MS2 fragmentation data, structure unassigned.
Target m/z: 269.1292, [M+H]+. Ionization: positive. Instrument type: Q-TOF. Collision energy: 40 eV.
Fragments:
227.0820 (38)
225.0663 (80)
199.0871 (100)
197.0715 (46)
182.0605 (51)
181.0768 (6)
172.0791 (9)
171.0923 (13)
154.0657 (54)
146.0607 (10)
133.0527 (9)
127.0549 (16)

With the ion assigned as [M+H]+, the free molecule has mass 269.1292 - 1.0073 = 268.1219.
The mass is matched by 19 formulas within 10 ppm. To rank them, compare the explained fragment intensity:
C7H18FN6O2P +2.4 ppm, 100%
C16H16N2O2 +2.8 ppm, 98%
C9H13FN8O +8.5 ppm, 98%
Parsimony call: C16H16N2O2 (+2.8 ppm, RDBE 10) beats C7H18FN6O2P, which covers the fragments equally but needs more heteroatom kinds.
Subformula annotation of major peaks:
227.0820 C13H11N2O2+, loss of propene (C3H6)
225.0663 C13H9N2O2+, loss of C3H8
199.0871 C12H11N2O+, loss of C4H6O
197.0715 C12H9N2O+, loss of C4H8O
182.0605 C12H8NO+, loss of C4H9NO
181.0768 C12H9N2+, loss of C4H8O2
171.0923 C11H11N2+, loss of C5H6O2
154.0657 C11H8N+, loss of C5H9NO2
Taken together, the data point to CC(C)Oc1ccccc1-c1cnc2c(c1)CC(=O)N2 (C16H16N2O2).
